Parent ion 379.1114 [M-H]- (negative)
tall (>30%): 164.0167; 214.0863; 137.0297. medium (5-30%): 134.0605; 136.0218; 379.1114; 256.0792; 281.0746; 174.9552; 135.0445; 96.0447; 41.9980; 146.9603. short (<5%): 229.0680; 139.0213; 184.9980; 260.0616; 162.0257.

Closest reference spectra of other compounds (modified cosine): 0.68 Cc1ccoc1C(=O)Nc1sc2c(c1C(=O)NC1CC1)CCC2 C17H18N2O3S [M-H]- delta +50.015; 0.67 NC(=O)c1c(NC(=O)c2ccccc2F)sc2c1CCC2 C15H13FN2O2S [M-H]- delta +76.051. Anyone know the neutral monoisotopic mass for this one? 380.1195. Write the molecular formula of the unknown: C21H20N2O3S. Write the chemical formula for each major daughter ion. 281.0746 C16H13N2OS-, 256.0792 C15H14NOS-, 164.0167 C8H6NOS-, 137.0297 C7H7NS-, 136.0218 C7H6NS-, 134.0605 C8H8NO-, 96.0447 C5H6NO-, 41.9980 CNO-. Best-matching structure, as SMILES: Cc1ccccc1C(=O)Nc1sc2c(c1C(=O)NCc1ccco1)CCC2. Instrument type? Orbitrap ID-X. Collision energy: NCE 45.
